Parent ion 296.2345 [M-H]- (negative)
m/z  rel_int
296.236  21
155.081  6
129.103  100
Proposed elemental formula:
C16H31N3O2
Enter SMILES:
CC(C)(C)C(NC(=O)NCC1CCCCCCC1)C(N)=O
Compound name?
(2S)-2-{[(cyclooctylmethyl)carbamoyl]amino}-3,3-dimethylbutanamide
Instrument:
Bruker timsTOF Pro 2
Energy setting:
20 eV
CCS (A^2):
179.2
